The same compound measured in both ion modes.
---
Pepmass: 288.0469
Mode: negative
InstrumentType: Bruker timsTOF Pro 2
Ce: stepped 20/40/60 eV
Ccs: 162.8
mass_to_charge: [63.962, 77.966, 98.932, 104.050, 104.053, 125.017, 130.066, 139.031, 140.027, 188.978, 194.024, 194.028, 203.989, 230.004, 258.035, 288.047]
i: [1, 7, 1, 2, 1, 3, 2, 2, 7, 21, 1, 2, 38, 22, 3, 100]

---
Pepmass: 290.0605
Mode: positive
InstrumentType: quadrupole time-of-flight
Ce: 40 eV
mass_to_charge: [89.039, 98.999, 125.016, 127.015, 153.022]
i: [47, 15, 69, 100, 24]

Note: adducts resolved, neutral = 289.0542 from 288.0469 as [M-H]-; 289.0532 from 290.0605 as [M+H]+.
formula	C12H16ClNO3S
fragments	from the [M-H]- precursor, 230.004 C9H9ClNO2S-; 203.989 C7H7ClNO2S-; 188.978 C7H6ClO2S-; 77.966 NO2S-
smiles	C1(NS(=O)(=O)c2cc(C)ccc2Cl)CC(CO)C1
